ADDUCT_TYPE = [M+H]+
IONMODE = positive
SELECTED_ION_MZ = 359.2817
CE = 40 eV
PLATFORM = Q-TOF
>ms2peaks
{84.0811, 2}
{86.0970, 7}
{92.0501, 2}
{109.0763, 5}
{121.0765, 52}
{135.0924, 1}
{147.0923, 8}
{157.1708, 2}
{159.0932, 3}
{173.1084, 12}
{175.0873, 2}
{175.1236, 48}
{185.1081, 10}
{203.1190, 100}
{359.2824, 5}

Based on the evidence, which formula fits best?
C21H34N4O
Elucidated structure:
CCN(CC)CC1CCN(C(=O)C2CCN(c3ccc(C)cn3)CC2)C1
Proposed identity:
diethyl({1-[1-(5-methylpyridin-2-yl)piperidine-4-carbonyl]pyrrolidin-3-yl}methyl)amine
